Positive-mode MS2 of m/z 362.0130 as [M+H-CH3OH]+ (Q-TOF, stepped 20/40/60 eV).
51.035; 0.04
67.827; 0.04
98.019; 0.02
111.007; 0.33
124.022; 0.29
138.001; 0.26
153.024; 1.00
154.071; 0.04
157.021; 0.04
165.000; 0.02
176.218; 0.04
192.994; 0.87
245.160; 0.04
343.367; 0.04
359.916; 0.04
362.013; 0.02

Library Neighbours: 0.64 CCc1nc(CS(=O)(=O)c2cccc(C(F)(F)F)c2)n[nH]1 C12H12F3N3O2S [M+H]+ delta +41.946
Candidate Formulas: C15H14F3NO4S2 (+0.8 ppm), C10H18ClFN3O6PS (-1.8 ppm), C15H11F4NO5S (+6.4 ppm), C10H19Cl2FN5O2PS (-9.9 ppm); 206 CHNOPSFCl formulas within 10 ppm
Formula: C15H14F3NO4S2
Fragments: 192.994 C7H4F3OS+; 153.024 C7H7NOS+
Rdbe: 8
Smiles: C(=O)(OC)c1c(NS(=O)(=O)c2ccccc2C(F)(F)F)sc(C)c1C
